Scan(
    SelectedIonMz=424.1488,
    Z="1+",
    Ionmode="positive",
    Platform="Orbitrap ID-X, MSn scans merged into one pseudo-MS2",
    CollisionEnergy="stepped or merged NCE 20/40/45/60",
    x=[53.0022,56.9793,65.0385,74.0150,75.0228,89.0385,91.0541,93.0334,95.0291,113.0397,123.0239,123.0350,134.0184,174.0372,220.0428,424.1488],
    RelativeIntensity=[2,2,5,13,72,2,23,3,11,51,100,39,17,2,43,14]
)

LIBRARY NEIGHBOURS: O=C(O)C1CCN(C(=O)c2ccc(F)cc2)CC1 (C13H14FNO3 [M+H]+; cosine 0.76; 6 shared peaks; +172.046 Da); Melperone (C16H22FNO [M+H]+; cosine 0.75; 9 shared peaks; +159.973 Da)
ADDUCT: [M+H]+
CANDIDATE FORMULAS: C23H22FN3O2S (-0.4 ppm), C14H31ClNO9P (-2.3 ppm), C11H27Cl2N7O6 (+3.6 ppm); 95 CHNOPSFCl formulas within 5 ppm
FORMULA: C23H22FN3O2S
FRAGMENTS: 123.0239 C7H4FO+, 95.0291 C6H4F+, 91.0541 C7H7+, 75.0228 C6H3+, 65.0385 C5H5+
GROUPS: amide; benzene ring; thiazole; aryl fluoride
SMILES: O=C(c1ccc(F)cc1)N1CCCN(C(=O)c2csc(Cc3ccccc3)n2)CC1
